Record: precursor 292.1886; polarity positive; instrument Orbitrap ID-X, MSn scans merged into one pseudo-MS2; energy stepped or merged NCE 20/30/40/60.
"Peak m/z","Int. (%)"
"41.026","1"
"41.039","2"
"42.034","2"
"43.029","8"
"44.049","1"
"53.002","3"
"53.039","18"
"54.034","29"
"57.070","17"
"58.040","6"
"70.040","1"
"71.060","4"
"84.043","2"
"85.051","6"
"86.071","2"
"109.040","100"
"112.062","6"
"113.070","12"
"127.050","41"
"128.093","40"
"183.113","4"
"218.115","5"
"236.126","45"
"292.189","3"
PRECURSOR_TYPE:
[M+H]+
Empirical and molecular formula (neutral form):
C13H21N7O
Which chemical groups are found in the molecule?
amide; pyrazole
Structure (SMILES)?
Cc1cc(C(=O)Nc2nc(N(C)C)n[nH]2)nn1C(C)(C)C
What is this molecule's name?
1-tert-butyl-N-[3-(dimethylamino)-1H-1,2,4-triazol-5-yl]-5-methyl-1H-pyrazole-3-carboxamide
